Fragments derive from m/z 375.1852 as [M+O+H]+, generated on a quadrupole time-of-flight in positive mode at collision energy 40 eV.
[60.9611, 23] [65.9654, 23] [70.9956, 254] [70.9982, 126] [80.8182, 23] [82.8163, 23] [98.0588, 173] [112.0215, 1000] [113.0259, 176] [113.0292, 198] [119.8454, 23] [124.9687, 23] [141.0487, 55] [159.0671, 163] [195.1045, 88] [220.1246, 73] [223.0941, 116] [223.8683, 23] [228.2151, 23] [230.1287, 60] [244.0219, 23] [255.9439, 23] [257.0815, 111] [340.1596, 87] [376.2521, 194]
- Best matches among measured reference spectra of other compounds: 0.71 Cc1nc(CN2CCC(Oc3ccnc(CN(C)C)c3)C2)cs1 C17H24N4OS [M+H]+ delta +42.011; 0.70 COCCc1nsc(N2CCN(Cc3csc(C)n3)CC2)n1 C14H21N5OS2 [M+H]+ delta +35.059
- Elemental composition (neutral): C19H26N4OS
- Write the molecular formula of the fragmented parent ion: C19H27N4O2S+
- Major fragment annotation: 230.1287 C13H16N3O+, 195.1045 C14H13N+, 113.0292 C5H7NS+, 112.0215 C5H6NS+, 98.0588 C5H8NO+
- Identify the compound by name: N-[3-(aminomethyl)-5-methylphenyl]-1-[(2-methyl-1,3-thiazol-4-yl)methyl]piperidine-4-carboxamide
- Structure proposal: c1(CN)cc(C)cc(NC(=O)C2CCN(Cc3csc(C)n3)CC2)c1
